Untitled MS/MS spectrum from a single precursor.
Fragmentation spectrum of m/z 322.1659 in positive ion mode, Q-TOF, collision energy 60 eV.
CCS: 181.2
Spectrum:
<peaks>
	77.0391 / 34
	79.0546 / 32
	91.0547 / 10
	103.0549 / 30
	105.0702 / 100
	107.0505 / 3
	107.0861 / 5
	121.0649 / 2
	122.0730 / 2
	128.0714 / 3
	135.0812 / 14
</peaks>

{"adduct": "[M+H]+", "formula": "C17H23NO5", "name": "2-[2-(2,4-dimethylphenoxy)-N-(oxan-4-yl)acetamido]acetic acid", "smiles": "Cc1ccc(OCC(=O)N(CC(=O)O)C2CCOCC2)c(C)c1"}
